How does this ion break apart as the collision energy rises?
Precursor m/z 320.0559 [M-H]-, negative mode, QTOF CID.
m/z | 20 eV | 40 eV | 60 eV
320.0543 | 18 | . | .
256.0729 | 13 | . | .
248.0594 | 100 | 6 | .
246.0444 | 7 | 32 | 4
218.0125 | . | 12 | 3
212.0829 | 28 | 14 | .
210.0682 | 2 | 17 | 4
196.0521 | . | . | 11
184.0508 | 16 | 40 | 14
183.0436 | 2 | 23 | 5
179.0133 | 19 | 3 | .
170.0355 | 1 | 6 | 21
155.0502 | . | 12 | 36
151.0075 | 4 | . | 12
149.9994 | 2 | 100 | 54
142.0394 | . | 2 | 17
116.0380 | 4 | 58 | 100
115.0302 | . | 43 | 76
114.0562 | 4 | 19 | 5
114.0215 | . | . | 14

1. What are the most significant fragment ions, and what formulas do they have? 179.0133 C7H4ClN4-; 114.0562 C5H8NO2-; 114.0215 C4H4NO3-
2. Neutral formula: C13H12ClN5O3
3. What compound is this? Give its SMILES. O=C(O)C1CCCN1C(=O)c1ccc(-n2cnnn2)cc1Cl
